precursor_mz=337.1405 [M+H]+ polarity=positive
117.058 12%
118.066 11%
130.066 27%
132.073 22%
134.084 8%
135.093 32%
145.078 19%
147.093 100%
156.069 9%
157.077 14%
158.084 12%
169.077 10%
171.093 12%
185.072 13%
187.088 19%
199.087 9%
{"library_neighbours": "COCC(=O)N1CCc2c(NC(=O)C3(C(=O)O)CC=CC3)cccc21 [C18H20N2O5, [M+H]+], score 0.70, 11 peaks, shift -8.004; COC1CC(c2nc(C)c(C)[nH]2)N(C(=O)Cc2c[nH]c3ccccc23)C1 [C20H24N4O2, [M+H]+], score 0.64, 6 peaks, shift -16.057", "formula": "C16H20N2O6", "precursor_ion": "C16H21N2O6+", "name": "2-methoxy-2-{[1-(2-methoxyacetyl)-2,3-dihydro-1H-indol-4-yl]carbamoyl}-2-methylacetic acid", "smiles": "N(C(=O)C(C)(OC)C(=O)O)c1cccc2c1CCN2C(=O)COC", "instrument": "Bruker timsTOF Pro 2", "collision_energy": "60 eV", "ccs": "182.1"}
